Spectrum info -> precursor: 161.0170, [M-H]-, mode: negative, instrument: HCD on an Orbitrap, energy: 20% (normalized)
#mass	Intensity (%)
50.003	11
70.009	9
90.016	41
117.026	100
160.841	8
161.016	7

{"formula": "C5H4F2N2O2", "smiles": "O=C(O)c1ccnn1C(F)F"}
